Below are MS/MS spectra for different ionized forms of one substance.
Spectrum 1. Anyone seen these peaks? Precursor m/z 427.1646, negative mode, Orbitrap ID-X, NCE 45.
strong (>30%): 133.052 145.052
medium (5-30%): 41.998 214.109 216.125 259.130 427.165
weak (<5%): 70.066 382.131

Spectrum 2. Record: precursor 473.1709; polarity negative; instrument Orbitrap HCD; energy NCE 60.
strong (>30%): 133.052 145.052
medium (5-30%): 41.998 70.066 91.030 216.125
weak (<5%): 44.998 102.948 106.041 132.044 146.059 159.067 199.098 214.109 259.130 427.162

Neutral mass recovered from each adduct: 428.1719 from 427.1646 as [M-H]-; 428.1727 from 473.1709 as [M+HCOO]-.
1. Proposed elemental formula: C21H25ClN6O2
2. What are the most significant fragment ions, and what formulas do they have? from the [M+HCOO]- precursor, 145.052 C7H5N4-; 133.052 C6H5N4-; 91.030 C5H3N2-; 70.066 C4H8N-; 41.998 CNO-
3. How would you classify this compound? Amino acids, peptides, and analogues
4. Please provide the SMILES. NC1(C(=O)NC(CCO)c2ccc(Cl)cc2)CCN(c2ncnc3[nH]ccc23)CC1
5. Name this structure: capivasertib
